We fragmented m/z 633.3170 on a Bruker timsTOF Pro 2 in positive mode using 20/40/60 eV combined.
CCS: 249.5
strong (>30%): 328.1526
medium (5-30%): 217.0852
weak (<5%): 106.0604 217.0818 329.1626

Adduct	[2M+Na]+
Formula	C17H23NO4
Precursor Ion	C34H46N2NaO8+
Fragments	328.1526 C17H23NNaO4+; 217.0852 C13H13O3+
Smiles	O(Cc1ccc(C(=O)N2CCCCC2C(=O)O)cc1)C(C)C
